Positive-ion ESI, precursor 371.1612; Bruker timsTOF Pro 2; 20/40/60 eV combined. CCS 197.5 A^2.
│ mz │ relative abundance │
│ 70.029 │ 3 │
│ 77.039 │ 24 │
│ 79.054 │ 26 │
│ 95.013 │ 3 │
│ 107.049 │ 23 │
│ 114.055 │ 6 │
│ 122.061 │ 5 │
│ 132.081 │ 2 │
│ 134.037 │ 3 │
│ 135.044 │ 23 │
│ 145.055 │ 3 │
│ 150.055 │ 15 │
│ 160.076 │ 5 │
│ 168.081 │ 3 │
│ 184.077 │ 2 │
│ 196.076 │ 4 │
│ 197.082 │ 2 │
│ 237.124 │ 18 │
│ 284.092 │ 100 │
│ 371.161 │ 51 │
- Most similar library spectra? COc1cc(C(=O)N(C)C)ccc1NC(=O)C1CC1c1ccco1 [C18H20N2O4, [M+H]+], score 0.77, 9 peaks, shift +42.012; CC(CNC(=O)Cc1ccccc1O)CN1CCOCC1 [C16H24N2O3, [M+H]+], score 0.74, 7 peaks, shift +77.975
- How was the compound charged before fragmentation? [M+H]+
- Based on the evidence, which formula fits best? C20H22N2O5
- What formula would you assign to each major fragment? 284.092 C16H14NO4+, 237.124 C12H17N2O3+, 150.055 C8H8NO2+, 135.044 C8H7O2+, 114.055 C5H8NO2+, 107.049 C7H7O+, 79.054 C6H7+, 77.039 C6H5+
- Substructures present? amide, methoxy, benzene ring, morpholine, furan
- SMILES: COc1ccc(C(=O)N2CCOCC2)cc1NC(=O)C1CC1c1ccco1
